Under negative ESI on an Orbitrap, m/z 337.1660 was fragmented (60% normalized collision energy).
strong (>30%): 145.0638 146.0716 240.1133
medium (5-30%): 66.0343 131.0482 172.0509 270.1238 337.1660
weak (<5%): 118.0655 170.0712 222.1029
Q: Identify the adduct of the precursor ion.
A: [M-H]-
Q: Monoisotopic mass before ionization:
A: 338.1743
Q: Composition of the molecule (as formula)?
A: C19H22N4O2
Q: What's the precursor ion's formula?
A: C19H21N4O2-
Q: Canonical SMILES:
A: Cc1nc2ccc(NC(=O)CC3(n4cccc4)CCOCC3)cc2[nH]1
Q: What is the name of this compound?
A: N-(2-methyl-1H-benzimidazol-6-yl)-2-[4-(1H-pyrrol-1-yl)tetrahydro-2H-pyran-4-yl]acetamide
